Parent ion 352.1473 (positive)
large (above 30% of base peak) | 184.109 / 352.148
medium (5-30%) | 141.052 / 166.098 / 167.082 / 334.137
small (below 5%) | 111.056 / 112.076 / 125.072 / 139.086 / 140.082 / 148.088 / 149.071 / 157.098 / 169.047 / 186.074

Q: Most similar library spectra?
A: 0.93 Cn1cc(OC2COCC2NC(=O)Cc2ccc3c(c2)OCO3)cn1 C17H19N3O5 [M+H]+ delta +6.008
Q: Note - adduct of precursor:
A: [M+H]+
Q: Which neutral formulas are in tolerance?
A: C17H19F2N3O3 (+1.6 ppm), C14H26ClF4NS (-3.0 ppm), C18H26NO2PS (-6.2 ppm), C25H18FN (-6.6 ppm), C12H25F4N3S2 (-7.3 ppm); 66 CHNOPSFCl formulas within 10 ppm
Q: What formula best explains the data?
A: C17H19F2N3O3
Q: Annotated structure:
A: O(c1cnn(C)c1)C1COCC1NC(=O)CCc1cccc(F)c1F
Q: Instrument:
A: Bruker timsTOF Pro 2
Q: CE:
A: 20 eV
Q: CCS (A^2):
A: 169.9
